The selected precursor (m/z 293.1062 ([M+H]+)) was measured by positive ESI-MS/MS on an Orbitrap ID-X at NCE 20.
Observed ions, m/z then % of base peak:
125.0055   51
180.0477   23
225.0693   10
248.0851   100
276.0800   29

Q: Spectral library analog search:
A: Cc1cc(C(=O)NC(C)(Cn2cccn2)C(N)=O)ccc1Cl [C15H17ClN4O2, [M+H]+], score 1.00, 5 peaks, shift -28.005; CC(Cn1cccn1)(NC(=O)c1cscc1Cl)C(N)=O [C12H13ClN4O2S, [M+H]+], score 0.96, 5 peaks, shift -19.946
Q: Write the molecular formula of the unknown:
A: C13H16N4O2S
Q: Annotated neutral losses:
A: H3N (ammonia) to 276.0800; CH3NO (formamide (or NH3 + CO)) to 248.0851
Q: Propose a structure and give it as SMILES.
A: Cc1csc(C(=O)NC(C)(Cn2cccn2)C(N)=O)c1
